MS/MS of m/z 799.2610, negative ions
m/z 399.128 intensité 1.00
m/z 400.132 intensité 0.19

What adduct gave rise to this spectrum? [2M-H]-
What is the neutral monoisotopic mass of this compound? 400.1347
Elemental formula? C20H18F2N4O3
Instrument: Bruker timsTOF Pro 2
Collision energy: 20 eV
CCS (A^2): 269.0
